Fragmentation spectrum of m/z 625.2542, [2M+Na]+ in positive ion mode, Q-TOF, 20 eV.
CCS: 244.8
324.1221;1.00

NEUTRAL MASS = 301.1314
FORMULA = C17H19NO4
RDBE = 9
